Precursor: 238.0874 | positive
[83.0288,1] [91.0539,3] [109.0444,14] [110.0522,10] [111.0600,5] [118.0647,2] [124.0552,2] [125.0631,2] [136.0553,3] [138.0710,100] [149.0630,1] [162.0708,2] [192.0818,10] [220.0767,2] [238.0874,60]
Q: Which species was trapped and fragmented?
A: [M+H]+
Q: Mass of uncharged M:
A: 237.0801
Q: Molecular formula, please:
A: C12H12FNO3
Q: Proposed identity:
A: 1-(4-fluoro-3-methylphenyl)-5-oxopyrrolidine-3-carboxylic acid
Q: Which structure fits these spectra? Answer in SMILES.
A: Cc1cc(N2CC(C(=O)O)CC2=O)ccc1F
Q: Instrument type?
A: Orbitrap ID-X
Q: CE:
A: merged NCE 20/30/60
